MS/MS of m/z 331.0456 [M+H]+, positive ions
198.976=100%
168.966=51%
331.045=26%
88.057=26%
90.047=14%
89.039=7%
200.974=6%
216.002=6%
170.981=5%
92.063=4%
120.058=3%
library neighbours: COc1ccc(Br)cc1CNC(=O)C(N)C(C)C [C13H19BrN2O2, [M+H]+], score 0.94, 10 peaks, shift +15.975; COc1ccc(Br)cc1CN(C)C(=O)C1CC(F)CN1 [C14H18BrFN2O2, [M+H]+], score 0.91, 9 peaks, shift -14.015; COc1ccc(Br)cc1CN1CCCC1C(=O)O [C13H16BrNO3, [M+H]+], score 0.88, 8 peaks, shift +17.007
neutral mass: 330.0379
formula: C13H16BrFN2O2
fragments: 216.002 C8H11BrNO+; 198.976 C8H8BrO+; 90.047 C4H7FO+; 89.039 C4H6FO+; 88.057 C4H7FN+
smiles: C1(C(=O)NCc2cc(Br)ccc2OC)CC(F)CN1
name: (2R,4S)-N-[(5-bromo-2-methoxyphenyl)methyl]-4-fluoropyrrolidine-2-carboxamide
instrument: Bruker timsTOF Pro 2
collision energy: 20/40/60 eV combined
ccs: 173.3
